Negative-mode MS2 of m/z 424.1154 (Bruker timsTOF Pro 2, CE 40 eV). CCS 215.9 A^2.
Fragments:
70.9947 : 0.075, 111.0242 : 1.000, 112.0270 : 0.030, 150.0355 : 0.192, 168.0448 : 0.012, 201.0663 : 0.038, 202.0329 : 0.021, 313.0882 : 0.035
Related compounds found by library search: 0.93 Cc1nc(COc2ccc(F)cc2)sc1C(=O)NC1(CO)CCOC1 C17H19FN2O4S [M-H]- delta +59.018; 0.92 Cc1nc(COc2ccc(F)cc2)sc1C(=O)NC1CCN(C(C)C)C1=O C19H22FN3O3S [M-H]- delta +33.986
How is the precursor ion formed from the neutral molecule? [M-H]-
Molecular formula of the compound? C22H20FN3O3S
Resolved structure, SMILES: Cc1nc(COc2ccc(F)cc2)sc1C(=O)Nc1ccccc1N1CCCC1=O
